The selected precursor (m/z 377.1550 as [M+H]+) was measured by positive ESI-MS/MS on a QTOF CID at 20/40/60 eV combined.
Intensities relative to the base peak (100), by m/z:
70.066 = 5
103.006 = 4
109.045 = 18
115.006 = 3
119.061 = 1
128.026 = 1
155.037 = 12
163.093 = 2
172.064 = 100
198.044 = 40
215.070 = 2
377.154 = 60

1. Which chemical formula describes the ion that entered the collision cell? C19H23ClFN4O+
2. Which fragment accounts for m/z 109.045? C7H6F+
3. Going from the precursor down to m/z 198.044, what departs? C11H14FN
4. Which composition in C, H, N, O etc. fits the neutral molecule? C19H22ClFN4O
5. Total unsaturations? 10
6. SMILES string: O=C(NCC1(c2ccc(F)cc2)CCC1)N1CCC(n2cc(Cl)cn2)C1
